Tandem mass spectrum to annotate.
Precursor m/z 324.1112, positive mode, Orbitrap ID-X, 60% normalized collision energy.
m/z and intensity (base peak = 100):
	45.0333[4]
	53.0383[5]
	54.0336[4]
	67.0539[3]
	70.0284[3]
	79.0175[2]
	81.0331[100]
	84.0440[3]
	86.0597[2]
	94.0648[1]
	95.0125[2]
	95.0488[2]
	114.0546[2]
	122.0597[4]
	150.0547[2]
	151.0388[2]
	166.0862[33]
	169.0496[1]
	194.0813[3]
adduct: [M+H]+
neutral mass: 323.1037
precursor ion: C15H19ClN3O3+
fragments: 166.0862 C9H12NO2+; 81.0331 C5H5O+; 54.0336 C3H4N+; 53.0383 C4H5+; 45.0333 C2H5O+
formula: C15H18ClN3O3
rdbe: 8
groups: amide, morpholine, furan, pyrazole, aryl chloride
smiles: Cc1nn(Cc2ccc(C(=O)N3CCOCC3)o2)c(C)c1Cl
name: 4-{5-[(4-chloro-3,5-dimethyl-1H-pyrazol-1-yl)methyl]-2-furoyl}morpholine
